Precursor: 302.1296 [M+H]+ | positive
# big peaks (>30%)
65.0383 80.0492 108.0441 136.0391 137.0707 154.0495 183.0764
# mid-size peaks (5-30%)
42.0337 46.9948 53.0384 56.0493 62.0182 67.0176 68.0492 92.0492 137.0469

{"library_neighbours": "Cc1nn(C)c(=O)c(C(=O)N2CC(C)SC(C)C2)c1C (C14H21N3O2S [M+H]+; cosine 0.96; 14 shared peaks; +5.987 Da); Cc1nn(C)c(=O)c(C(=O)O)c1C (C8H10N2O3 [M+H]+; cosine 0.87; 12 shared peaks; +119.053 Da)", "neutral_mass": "301.1227", "formula": "C16H16FN3O2", "smiles": "Cc1nn(C)c(=O)c(C(=O)N2CCc3cccc(F)c32)c1C", "instrument": "Orbitrap ID-X", "collision_energy": "NCE 60"}
